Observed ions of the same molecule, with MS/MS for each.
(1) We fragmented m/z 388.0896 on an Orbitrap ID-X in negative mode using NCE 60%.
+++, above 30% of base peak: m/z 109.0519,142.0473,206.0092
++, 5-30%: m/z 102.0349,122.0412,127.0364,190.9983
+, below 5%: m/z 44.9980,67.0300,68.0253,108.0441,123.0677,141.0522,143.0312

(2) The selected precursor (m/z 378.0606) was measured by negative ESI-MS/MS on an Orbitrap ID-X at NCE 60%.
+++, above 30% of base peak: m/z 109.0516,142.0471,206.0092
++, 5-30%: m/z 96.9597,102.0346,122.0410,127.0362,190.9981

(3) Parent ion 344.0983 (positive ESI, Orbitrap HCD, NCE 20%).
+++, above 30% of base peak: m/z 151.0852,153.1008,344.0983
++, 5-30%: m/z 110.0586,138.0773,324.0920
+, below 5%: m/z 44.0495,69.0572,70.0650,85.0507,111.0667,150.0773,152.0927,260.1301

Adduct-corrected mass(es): 343.0914 from 388.0896 as [M+HCOO]-; 343.0912 from 378.0606 as [M+Cl]-; 343.0910 from 344.0983 as [M+H]+.
Q: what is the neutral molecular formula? C13H15F2N5O2S. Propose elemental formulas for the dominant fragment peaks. from the [M+H]+ precursor, 324.0920 C13H15FN5O2S+; 153.1008 C6H11N5+; 151.0852 C6H9N5+; 138.0773 C5H8N5+; 110.0586 C4H6N4+. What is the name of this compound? 1-[3-(difluoromethyl)benzenesulfonyl]-4-(1H-1,2,4-triazol-3-yl)piperazine. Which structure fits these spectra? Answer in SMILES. C1CN(c2ncn[nH]2)CCN1S(=O)(=O)c1cccc(C(F)F)c1.
